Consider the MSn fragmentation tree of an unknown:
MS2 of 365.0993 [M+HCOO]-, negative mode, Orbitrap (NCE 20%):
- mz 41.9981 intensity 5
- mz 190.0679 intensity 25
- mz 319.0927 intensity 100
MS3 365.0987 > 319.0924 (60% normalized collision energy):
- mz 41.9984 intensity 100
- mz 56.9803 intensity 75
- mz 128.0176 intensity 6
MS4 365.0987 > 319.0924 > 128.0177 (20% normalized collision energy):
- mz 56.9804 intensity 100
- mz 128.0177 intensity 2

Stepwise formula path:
C14H19F2N2O5S- -(CH2O2)-> C13H17F2N2O3S- -(C8H11F2NO2)-> C5H6NOS-
FORMULA: C13H18F2N2O3S
SMILES: COCc1ncc(C(=O)NCC2(O)CCC(F)(F)CC2)s1
